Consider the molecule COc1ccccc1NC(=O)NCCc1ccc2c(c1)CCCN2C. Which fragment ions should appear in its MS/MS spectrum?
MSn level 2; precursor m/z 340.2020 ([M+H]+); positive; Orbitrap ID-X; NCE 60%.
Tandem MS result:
	(174.127,999)
	(146.096,950)
	(124.075,108)
	(109.052,93)
	(159.104,90)
